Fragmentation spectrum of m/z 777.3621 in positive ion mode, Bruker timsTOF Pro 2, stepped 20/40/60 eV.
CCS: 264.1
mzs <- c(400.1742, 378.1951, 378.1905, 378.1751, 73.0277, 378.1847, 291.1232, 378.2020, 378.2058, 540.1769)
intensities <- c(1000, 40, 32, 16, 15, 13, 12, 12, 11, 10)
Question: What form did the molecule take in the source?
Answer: [2M+Na]+
Question: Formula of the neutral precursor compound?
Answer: C21H23N5O2
Question: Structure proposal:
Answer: C(=O)(Nc1cc(CN2CCOCC2)ccc1C)c1cc(-n2cccn2)ccn1
Question: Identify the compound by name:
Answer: N-{2-methyl-5-[(morpholin-4-yl)methyl]phenyl}-4-(1H-pyrazol-1-yl)pyridine-2-carboxamide
